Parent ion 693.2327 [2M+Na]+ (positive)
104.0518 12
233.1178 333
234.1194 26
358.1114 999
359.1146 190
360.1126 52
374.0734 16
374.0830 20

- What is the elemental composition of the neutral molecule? C15H18FN5OS
- SMILES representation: O=C(NCC1CC(F)CN1Cc1cncnc1)Nc1ccsc1
- Chemical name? 3-{[(2S,4S)-4-fluoro-1-[(pyrimidin-5-yl)methyl]pyrrolidin-2-yl]methyl}-1-(thiophen-3-yl)urea
- MS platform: Bruker timsTOF Pro 2
- Collision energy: 40 eV
- CCS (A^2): 245.5
